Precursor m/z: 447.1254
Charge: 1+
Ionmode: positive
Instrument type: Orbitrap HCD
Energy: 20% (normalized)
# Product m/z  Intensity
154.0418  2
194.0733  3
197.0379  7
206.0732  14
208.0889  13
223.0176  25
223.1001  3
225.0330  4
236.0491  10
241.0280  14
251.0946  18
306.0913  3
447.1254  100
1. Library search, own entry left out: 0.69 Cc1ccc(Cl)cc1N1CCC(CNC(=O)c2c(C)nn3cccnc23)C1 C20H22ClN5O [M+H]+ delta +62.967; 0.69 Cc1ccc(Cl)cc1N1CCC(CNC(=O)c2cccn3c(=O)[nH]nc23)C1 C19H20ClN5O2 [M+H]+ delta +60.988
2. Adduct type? [M+H]+
3. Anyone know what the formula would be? C21H23ClN4O3S
4. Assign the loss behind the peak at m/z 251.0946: C8H8N2O2S
5. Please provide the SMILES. Cc1ccc(Cl)cc1N1CCC(CNC(=O)c2nc(S(C)(=O)=O)n3ccccc23)C1
